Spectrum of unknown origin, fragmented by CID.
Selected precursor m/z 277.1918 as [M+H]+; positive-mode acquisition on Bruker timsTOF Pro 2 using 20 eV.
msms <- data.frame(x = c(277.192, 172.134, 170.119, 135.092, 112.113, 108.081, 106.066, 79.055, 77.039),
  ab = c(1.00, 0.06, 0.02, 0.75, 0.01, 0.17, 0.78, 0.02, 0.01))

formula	C16H24N2O2
smiles	C(NCc1cccnc1C)C1(C(=O)OC)CCCCC1
name	methyl 1-({[(2-methylpyridin-3-yl)methyl]amino}methyl)cyclohexane-1-carboxylate
